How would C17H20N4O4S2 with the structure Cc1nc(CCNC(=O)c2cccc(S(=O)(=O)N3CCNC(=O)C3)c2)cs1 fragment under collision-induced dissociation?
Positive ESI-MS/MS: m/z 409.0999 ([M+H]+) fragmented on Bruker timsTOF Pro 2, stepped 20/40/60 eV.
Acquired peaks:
77.0389 81 C6H5+
85.0109 249
99.0558 47 C4H7N2O+
105.0338 338 C7H5O+
120.0210 41
121.0287 89
126.0376 773 C6H8NS+
168.9960 251 C7H5O3S+
267.0443 201 C11H11N2O4S+
409.1016 999 C17H21N4O4S2+
